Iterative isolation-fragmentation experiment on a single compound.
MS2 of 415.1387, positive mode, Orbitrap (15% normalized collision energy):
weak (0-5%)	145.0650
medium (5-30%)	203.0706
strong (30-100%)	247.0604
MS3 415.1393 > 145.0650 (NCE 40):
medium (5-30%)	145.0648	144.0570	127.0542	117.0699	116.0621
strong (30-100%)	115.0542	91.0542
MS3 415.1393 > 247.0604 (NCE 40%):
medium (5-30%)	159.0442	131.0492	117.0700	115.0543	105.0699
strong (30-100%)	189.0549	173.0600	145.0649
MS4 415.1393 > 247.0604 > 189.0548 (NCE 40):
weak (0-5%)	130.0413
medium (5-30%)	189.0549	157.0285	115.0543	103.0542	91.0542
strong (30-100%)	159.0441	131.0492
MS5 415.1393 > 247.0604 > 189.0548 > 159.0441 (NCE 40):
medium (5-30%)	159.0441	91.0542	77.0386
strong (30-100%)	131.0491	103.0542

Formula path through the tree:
C22H23O8+ -(C12H14O7)-> C10H9O+
C22H23O8+ -(C9H12O3)-> C13H11O5+ -(C2H2O2)-> C11H9O3+ -(CH2O)-> C10H7O2+
{"adduct": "[M+H]+", "formula": "C22H22O8", "smiles": "COc1cc(C2c3cc4c(c(O)c3CC3COC(=O)C32)OCO4)cc(OC)c1OC", "name": "beta-Peltatin"}
